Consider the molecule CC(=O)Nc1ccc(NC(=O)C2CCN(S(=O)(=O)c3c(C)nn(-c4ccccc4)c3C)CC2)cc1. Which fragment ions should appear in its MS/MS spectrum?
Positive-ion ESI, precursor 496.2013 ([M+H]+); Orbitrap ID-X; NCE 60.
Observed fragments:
30-100%: m/z 118.0650 235.0537
5-30%: m/z 82.0650 106.0650 171.0917 173.1075 201.1022
0-5%: m/z 94.0650 95.0489 107.0602 151.0866 187.0866
